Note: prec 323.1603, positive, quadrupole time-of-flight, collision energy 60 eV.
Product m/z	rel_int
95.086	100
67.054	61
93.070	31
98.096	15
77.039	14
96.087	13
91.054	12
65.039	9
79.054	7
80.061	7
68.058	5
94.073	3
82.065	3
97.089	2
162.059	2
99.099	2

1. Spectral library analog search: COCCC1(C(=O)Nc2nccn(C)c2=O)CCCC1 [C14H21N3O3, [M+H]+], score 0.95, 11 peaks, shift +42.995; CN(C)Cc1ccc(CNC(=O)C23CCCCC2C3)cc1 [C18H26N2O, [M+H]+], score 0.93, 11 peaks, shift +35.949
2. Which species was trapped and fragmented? [M+H]+
3. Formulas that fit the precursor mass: C14H24F2N2O2S (+1.1 ppm), C11H23ClN6O3 (+3.1 ppm), C9H19FN8O4 (+5.3 ppm); 38 CHNOPSFCl formulas within 10 ppm
4. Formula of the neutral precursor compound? C14H24F2N2O2S
5. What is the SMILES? O=S(=O)(C(F)F)N1CCC(CNC2CCC3CC2C3)CC1
